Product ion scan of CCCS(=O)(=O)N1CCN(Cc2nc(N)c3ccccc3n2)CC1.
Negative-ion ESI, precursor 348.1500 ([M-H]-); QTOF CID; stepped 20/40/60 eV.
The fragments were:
**major (30-100%)** 242.142 [C13H16N5-]	348.151 [C16H22N5O2S-]
**moderate (5-30%)** 117.047	122.029 [C3H8NO2S-]	156.056	157.065	199.099 [C11H11N4-]	213.114 [C12H13N4-]
**minor (0-5%)** 79.982 [H2NO2S-]
CCS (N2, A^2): 174.9
